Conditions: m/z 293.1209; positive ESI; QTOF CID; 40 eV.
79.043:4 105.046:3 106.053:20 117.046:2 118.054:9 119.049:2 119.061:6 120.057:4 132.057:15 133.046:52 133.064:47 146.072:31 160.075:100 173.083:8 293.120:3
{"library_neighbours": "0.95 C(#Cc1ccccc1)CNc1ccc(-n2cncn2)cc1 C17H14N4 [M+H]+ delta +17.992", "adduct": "[M+H]+", "neutral_mass": "292.1124", "formula": "C17H13FN4", "smiles": "Fc1ccc(C#CCNc2ccc(-n3cncn3)cc2)cc1"}
